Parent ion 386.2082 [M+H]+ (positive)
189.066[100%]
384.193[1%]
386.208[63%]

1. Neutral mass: 385.2002
2. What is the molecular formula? C21H27N3O4
3. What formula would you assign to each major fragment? 189.066 C10H9N2O2+
4. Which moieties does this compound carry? carboxylic acid; amide; piperidine; furan; pyrazole
5. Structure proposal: Cc1ccc(-c2nn(C)cc2C(=O)N2CCC3CC(CC(=O)O)CCC3C2)o1
6. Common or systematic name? 2-{2-[1-methyl-3-(5-methylfuran-2-yl)-1H-pyrazole-4-carbonyl]-decahydroisoquinolin-6-yl}acetic acid
7. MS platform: Bruker timsTOF Pro 2
8. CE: 20 eV
9. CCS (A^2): 198.2
